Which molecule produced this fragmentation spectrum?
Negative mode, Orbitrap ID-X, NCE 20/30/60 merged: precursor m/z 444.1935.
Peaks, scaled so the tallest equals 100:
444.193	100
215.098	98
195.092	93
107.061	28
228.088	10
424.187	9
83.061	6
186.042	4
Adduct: [M-H]-
Neutral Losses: FH (hydrogen fluoride) to 424.187
Formula: C24H24FN7O
Rdbe: 16
Smiles: Cc1cc(F)c(C(=O)Nc2cccc(-c3nncn3C(C)C)n2)cc1-n1cnc(C2CC2)c1
Name: Selonsertib
